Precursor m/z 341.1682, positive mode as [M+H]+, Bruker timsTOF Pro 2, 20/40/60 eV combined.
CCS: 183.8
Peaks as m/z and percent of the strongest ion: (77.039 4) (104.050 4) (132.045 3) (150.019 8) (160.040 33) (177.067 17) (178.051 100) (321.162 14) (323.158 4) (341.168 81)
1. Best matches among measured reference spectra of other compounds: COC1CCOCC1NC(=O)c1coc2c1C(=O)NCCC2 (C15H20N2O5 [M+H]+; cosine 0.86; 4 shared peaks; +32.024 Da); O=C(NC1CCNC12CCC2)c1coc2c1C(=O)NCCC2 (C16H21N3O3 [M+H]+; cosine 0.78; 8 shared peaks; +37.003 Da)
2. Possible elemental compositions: C17H22F2N2O3 (+3.2 ppm), C14H27Cl2FN4 (+3.7 ppm), C17H25ClF4 (+8.3 ppm); 46 CHNOPSFCl formulas within 10 ppm
3. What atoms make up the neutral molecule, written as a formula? C17H22F2N2O3
4. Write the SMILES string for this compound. O=C(NCCC1CCC(F)(F)CC1)c1coc2c1C(=O)NCCC2
